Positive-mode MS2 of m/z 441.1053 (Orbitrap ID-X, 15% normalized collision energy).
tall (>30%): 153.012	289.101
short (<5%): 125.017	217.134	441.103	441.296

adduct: [M+H]+
candidate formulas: C13H28Cl2FN4O3PS (-0.1 ppm), C21H20N4O3S2 (+0.8 ppm), C10H14F6N8O5 (-2.5 ppm), C18H18F2N4O5S (+3.2 ppm); 162 CHNOPSFCl formulas within 5 ppm
formula: C21H20N4O3S2
smiles: COc1cccc(C2CC(c3cccs3)=NN2C(=O)CSc2ncccn2)c1OC
